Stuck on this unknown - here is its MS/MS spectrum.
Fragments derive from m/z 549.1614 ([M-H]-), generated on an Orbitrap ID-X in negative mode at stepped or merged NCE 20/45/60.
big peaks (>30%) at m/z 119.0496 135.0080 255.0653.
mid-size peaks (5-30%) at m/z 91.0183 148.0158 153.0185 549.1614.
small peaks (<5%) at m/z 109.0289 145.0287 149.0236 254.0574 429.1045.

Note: [M-H]- assumed; M = 549.1614 + 1.0073 = 550.1687 Da.
At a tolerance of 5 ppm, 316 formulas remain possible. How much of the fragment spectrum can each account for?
C22H26F4N4O8 0.0 ppm, 99%
C26H30O13 +0.1 ppm, 99%
C29H33Cl2FO5 -0.4 ppm, 99%
C20H23FN10O8 +0.4 ppm, 99%
C24H32F2O10S +0.5 ppm, 99%
Tie-break: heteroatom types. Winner C26H30O13 (+0.1 ppm, RDBE 12); runner-up C22H26F4N4O8 needs more element kinds.
Diagnostic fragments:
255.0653 C15H11O4-, loss of C11H18O9
153.0185 C7H5O4-, loss of C19H24O9
135.0080 C7H3O3-, loss of C19H26O10
119.0496 C8H7O-, loss of C18H22O12
91.0183 C6H3O-, loss of C20H26O12
Solution: Licraside (C26H30O13), SMILES O=C(C=Cc1ccc(O)cc1)c1ccc(OC2OC(CO)C(O)C(O)C2OC2OCC(O)(CO)C2O)cc1O.
Similar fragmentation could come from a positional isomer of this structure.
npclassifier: Shikimates and Phenylpropanoids / Flavonoids / Chalcones
Which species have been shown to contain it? Glycyrrhiza uralensis, Glycyrrhiza inflata, Glycyrrhiza glabra and 1 more
